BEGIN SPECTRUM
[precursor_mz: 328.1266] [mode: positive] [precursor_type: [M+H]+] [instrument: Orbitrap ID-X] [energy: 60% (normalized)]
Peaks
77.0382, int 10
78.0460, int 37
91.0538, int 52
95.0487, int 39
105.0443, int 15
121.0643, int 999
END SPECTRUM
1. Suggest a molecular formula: C15H16F3N3O2
2. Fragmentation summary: 121.0643 C8H9O+; 95.0487 C6H7O+; 91.0538 C7H7+
3. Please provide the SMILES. C(F)(F)(F)c1cc(C)n(CC(=O)NCc2ccc(OC)cc2)n1
